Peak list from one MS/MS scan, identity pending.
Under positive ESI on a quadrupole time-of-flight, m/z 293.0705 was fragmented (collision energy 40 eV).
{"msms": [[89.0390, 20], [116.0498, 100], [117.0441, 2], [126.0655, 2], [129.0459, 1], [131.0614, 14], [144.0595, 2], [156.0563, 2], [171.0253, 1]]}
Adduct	[M+H]+
Formula	C12H12N4O3S
Groups	nitrile; sulfonamide; benzene ring
Smiles	N(c1noc(CC)n1)S(=O)(=O)Cc1ccc(C#N)cc1
